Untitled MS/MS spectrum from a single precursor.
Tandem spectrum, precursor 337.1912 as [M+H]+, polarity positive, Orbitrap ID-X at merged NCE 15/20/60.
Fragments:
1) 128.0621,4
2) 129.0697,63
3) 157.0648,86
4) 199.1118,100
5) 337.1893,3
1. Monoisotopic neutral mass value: 336.1838
2. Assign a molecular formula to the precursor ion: C21H25N2O2+
3. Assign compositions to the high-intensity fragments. 199.1118 C14H15O+; 157.0648 C11H9O+; 129.0697 C10H9+; 128.0621 C10H8+
4. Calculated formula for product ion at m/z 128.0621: C10H8+
5. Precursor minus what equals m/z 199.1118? C7H10N2O
6. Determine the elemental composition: C21H24N2O2
7. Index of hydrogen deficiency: 11
8. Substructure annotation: secondary amine; benzene ring; pyridine
9. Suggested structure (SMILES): c1(OC(C)C)ccc2ccccc2c1CNCCOc1ccccn1
